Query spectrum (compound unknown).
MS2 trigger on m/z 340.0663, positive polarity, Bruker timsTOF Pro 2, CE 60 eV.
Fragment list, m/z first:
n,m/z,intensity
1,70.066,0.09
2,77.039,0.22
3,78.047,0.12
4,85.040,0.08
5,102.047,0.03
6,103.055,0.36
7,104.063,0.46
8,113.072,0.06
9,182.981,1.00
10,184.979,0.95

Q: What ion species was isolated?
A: [M+H]+
Q: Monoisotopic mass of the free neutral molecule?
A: 339.0582
Q: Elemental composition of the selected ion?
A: C14H19BrN3O2+
Q: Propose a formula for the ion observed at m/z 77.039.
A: C6H5+
Q: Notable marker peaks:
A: 77.039 = phenyl, 70.066 = pyrrolinium (proline/pyrrolidine immonium)
Q: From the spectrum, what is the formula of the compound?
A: C14H18BrN3O2
Q: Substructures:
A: amide, urea, benzene ring, pyrrolidine, aryl bromide
Q: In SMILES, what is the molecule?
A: Cc1ccc(CC(=O)NC2CCN(C(N)=O)C2)cc1Br
